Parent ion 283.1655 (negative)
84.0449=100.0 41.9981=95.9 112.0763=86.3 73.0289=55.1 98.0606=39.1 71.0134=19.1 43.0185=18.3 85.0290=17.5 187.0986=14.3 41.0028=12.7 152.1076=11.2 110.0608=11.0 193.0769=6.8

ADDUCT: [M-H]-
FORMULA: C14H24N2O4
FRAGMENTS: 112.0763 C6H10NO-, 98.0606 C5H8NO-, 84.0449 C4H6NO-, 73.0289 C3H5O2-, 41.9981 CNO-
SMILES: CC(O)(CO)CNC(=O)C1CCCN(C(=O)C2CC2)C1
INSTRUMENT: Orbitrap ID-X
COLLISION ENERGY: NCE 60%
